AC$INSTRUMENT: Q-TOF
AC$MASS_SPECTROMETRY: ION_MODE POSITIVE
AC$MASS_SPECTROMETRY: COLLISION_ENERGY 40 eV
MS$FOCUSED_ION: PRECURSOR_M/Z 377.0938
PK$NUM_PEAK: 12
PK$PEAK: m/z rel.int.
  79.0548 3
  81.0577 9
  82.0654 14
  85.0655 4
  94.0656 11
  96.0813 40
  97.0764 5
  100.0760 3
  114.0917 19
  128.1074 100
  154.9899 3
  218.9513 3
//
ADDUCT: [M+H]+
FORMULA: C15H21ClN2O5S
NAME: 3-chloro-4-({[(2S,4S)-4-methoxy-1-methylpyrrolidin-2-yl]methyl}(methyl)sulfamoyl)benzoic acid
SMILES: c1cc(S(=O)(=O)N(C)CC2CC(OC)CN2C)c(Cl)cc1C(=O)O
